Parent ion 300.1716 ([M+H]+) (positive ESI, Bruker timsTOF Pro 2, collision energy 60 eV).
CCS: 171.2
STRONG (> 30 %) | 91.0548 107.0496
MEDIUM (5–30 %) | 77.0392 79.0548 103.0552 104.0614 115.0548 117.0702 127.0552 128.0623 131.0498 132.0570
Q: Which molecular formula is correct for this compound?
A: C17H21N3O2
Q: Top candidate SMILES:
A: Cc1noc(C2CCN(Cc3ccccc3OC3CC3)C2)n1
Q: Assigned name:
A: 5-{1-[(2-cyclopropoxyphenyl)methyl]pyrrolidin-3-yl}-3-methyl-1,2,4-oxadiazole
